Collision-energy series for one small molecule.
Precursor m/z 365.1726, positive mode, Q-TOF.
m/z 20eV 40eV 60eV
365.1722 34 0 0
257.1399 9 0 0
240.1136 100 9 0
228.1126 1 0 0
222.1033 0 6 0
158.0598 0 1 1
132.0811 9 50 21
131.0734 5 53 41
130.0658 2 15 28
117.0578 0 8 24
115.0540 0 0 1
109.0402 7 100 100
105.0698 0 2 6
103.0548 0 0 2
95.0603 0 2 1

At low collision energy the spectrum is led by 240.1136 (C14H14N3O+); at high energy, 109.0402 (C5H5N2O+) takes over.
Ionization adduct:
[M+H]+
Major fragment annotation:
240.1136 C14H14N3O+, 132.0811 C9H10N+, 131.0734 C9H9N+, 130.0658 C9H8N+, 117.0578 C8H7N+, 109.0402 C5H5N2O+
Suggest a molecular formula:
C19H20N6O2
Propose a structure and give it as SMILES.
Cc1cc(C(=O)NCc2ccc3c(c2)CN(C(=O)c2cc(C)n[nH]2)C3)[nH]n1
